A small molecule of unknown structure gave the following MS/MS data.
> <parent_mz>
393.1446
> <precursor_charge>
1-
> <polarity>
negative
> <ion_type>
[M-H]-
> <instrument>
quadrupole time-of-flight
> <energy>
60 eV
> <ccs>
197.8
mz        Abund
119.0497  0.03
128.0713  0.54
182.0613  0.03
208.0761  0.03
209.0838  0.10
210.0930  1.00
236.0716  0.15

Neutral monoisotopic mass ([M-H]-): 393.1446 + 1.0073 = 394.1519 Da
Entry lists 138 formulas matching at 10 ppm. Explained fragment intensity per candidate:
C16H23N6O4P +0.1 ppm, 100%
C15H19FN8O4 +1.4 ppm, 100%
C20H24F2N2O2S -2.0 ppm, 100%
C11H24ClN10O2P +2.3 ppm, 100%
C22H22N2O5 -2.5 ppm, 100%
Rather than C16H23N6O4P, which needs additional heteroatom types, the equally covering C22H22N2O5 is selected (-2.5 ppm, RDBE 13).
Interpretation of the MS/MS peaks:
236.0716 C15H10NO2-, loss of C7H11NO3
210.0930 C14H12NO-, loss of C8H9NO4
128.0713 C6H10NO2-, loss of C16H11NO3
119.0497 C8H7O-, loss of C14H14N2O4
Suggested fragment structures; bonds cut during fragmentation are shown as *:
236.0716 *C(=O)Nc1cccc(-c2ccc3c(c2)CCO3)c1
210.0930 *Nc1cccc(-c2ccc3c(c2)CCO3)c1
128.0713 *N1CCC(C(=O)O)CC1
119.0497 *c1ccc2c(c1)CCO2
Verdict: 1-({[3-(2,3-dihydro-1-benzofuran-5-yl)phenyl]carbamoyl}carbonyl)piperidine-4-carboxylic acid, formula C22H22N2O5, SMILES O=C(Nc1cccc(-c2ccc3c(c2)CCO3)c1)C(=O)N1CCC(C(=O)O)CC1.
